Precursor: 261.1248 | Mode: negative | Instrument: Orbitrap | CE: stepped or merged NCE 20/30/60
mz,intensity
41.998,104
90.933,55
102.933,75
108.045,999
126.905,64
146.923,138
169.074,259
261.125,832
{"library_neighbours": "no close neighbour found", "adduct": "[M-H]-", "formula": "C14H18N2O3", "fragments": "169.074 C8H11NO3-; 108.045 C6H6NO-; 41.998 CNO-", "smiles": "O=C(NOCc1cccnc1)C12CCCC1OCC2"}
